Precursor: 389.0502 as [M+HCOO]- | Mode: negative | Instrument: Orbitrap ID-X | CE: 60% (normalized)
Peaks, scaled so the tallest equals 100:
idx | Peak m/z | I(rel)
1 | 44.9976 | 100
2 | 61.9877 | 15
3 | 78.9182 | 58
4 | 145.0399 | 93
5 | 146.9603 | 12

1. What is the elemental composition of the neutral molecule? C17H17BrN2O
2. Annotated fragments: 78.9182 Br-
3. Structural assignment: c1cc(C2Nc3ccccc3C(=O)N2CCC)ccc1Br
